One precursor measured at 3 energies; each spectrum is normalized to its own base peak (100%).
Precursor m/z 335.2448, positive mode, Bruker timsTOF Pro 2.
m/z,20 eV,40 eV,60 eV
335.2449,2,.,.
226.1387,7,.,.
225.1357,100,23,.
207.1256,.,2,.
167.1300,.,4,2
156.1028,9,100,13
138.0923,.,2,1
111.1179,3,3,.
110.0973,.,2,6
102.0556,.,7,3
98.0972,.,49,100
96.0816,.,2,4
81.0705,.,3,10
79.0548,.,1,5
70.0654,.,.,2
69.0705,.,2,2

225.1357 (C10H17N4O2+) is most intense at low collision energy but is overtaken by 98.0972 (C6H12N+) at high collision energy.
Q: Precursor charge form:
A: [M+H]+
Q: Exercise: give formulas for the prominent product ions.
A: 225.1357 C10H17N4O2+; 156.1028 C8H14NO2+; 98.0972 C6H12N+; 81.0705 C6H9+
Q: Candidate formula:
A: C18H30N4O2
Q: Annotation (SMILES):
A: C(=O)(COC1CCCCC1CC)N1CCCC(Cn2cncn2)C1
Q: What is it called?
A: 2-[(2-ethylcyclohexyl)oxy]-1-{3-[(1H-1,2,4-triazol-1-yl)methyl]piperidin-1-yl}ethan-1-one
